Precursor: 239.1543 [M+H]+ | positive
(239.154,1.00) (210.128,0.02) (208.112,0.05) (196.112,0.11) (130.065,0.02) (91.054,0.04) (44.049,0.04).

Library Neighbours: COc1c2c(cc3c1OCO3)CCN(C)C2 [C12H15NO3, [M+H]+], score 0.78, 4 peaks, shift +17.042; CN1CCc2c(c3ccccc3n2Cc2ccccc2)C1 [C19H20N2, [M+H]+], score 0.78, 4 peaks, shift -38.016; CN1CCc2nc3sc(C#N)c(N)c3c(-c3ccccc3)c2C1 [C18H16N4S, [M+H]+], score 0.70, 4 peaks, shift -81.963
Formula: C16H18N2
Fragments: 208.112 C15H14N+; 196.112 C14H14N+; 91.054 C7H7+; 44.049 C2H6N+
Diagnostic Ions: 91.054 = benzyl/tropylium
Rdbe: 9
Class: Tetrahydroisoquinolines / 4-phenyltetrahydroisoquinolines
Smiles: CN1Cc2c(N)cccc2C(c2ccccc2)C1
Name: Nomifensine
Instrument: Orbitrap ID-X
Collision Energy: 20% (normalized)
